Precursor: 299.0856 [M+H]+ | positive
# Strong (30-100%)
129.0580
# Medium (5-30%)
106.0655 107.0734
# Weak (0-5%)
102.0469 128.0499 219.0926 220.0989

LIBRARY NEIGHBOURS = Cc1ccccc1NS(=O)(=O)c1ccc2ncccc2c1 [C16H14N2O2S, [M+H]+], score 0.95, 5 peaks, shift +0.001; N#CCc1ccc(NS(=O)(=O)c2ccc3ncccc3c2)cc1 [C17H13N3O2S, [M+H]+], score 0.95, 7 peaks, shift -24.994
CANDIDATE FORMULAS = C8H16ClFN6OS (+1.5 ppm), C11H9F3N6O (-2.2 ppm), C16H14N2O2S (+2.4 ppm), C12H20ClFO3S (-7.5 ppm); 52 CHNOPSFCl formulas within 10 ppm
FORMULA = C16H14N2O2S
FRAGMENTS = 129.0580 C9H7N+, 107.0734 C7H9N+, 106.0655 C7H8N+
GROUPS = aniline nitrogen; sulfonamide; benzene ring; pyridine
SMILES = Cc1ccccc1NS(=O)(=O)c1cccc2ncccc12
INSTRUMENT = Bruker timsTOF Pro 2
COLLISION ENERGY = 40 eV
CCS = 163.5
